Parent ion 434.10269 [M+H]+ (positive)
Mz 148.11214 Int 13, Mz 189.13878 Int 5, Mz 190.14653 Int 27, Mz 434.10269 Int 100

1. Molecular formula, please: C20H23N3O2S3
2. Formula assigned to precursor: C20H24N3O2S3+
3. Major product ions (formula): 190.14653 C12H18N2+; 189.13878 C12H17N2+; 148.11214 C10H14N+
4. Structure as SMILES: Cc1csc(-c2csc(S(=O)(=O)N3CCN(c4cccc(C)c4C)CC3)c2)n1
5. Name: 1-(2,3-DIMETHYLPHENYL)-4-{[4-(4-METHYL-1,3-THIAZOL-2-YL)THIOPHEN-2-YL]SULFONYL}PIPERAZINE
6. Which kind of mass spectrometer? Orbitrap ID-X
7. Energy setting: NCE 20%
